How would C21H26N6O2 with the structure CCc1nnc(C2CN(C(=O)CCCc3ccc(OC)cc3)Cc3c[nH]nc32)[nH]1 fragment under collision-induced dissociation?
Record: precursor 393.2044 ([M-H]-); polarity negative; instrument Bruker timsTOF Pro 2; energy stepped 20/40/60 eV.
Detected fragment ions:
mz,intensity,formula
393.2038,100,C21H25N6O2-
217.1212,73,C10H13N6-
188.0940,68,C9H10N5-
175.0859,23,C10H11N2O-
105.0450,7,C6H5N2-
176.0934,3,C8H10N5-
200.0938,3,C10H10N5-
135.0678,3,C6H7N4-
348.1615,3,
161.0833,2,C8H9N4-
Ion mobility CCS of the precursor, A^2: 204.0
